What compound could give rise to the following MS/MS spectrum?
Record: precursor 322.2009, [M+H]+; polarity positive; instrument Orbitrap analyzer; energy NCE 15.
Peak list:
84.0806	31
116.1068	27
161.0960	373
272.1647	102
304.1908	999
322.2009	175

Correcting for [M+H]+, the parent compound comes out at 322.2009 - 1.0073 = 321.1936 Da.
Formula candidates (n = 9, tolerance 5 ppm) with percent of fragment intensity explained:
C16H29F2NOS -0.5 ppm, 69%
C18H27NO4 -1.2 ppm, 93%
C13H28ClN5O2 +1.5 ppm, 4%
C12H28N5O3P +2.0 ppm, 4%
C11H27N7O2S -3.3 ppm, 76%
Top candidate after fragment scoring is C18H27NO4 at -1.2 ppm with RDBE 6.
Annotated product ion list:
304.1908 C18H26NO3+, loss of water (H2O)
272.1647 C17H22NO2+, loss of CH6O2
161.0960 C11H13O+, loss of C7H15NO3
84.0806 C5H10N+, loss of C13H18O4
Rough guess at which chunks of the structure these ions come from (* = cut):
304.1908 *C(C)(CCOC)CNC(=O)C1(c2ccccc2)CCOCC1
272.1647 *CCC(*)(C)CNC(=O)C1(c2ccccc2)CCOCC1
161.0960 *C1(c2ccccc2)CCOCC1
The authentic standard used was N-(2-hydroxy-4-methoxy-2-methylbutyl)-4-phenyloxane-4-carboxamide, C18H27NO4, SMILES C(NC(=O)C1(c2ccccc2)CCOCC1)C(C)(O)CCOC.
